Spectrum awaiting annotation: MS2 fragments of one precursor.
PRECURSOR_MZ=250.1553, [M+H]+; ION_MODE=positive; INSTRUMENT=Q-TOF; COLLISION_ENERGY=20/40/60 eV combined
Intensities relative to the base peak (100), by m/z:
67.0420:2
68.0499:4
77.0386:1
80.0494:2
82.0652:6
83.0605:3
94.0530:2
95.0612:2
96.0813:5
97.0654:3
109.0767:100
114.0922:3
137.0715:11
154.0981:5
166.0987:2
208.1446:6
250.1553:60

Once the [M+H]+ adduct is accounted for, M = 250.1553 - 1.0073 = 249.1480 Da.
Exam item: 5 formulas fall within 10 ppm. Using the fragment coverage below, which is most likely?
C13H19N3O2 +1.2 ppm, 100%
C10H20FN3O3 -3.4 ppm, 20%
C8H20ClN7 +4.6 ppm, 26%
C11H24NO3P -5.4 ppm, 20%
Only C13H19N3O2 explains m/z 114.0922, assigning it to C6H12NO+; C8H20ClN7 does not.
With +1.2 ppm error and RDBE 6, C13H19N3O2 fits the fragments better than the alternatives.
Assign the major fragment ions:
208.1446 C11H18N3O+, loss of C2H2O
137.0715 C7H9N2O+, loss of C6H11NO
109.0767 C6H9N2+, loss of C7H11NO2
96.0813 C6H10N+, loss of C7H10N2O2
82.0652 C5H8N+, loss of C8H12N2O2
Possible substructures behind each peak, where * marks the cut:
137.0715 *C(=O)C(C)c1cnn(C)c1
109.0767 *C(C)c1cnn(C)c1
96.0813 *N1CCC2CC2(*)C1
Pretty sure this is CC(C(=O)N1CCC2CC2(O)C1)c1cnn(C)c1 - formula checks out as C13H19N3O2.
Because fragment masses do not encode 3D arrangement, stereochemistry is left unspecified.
